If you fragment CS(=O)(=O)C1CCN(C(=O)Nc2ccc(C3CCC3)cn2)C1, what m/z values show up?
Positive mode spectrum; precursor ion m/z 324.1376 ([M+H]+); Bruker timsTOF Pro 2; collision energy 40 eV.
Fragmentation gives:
# major (> 30 %)
147.056 [C8H7N2O+]	175.087 [C10H11N2O+]
# moderate (5–30 %)
150.059 [C5H12NO2S+]	104.050 [C7H6N+]
# minor (≤ 5 %)
70.066 [C4H8N+]	204.114 [C11H14N3O+]
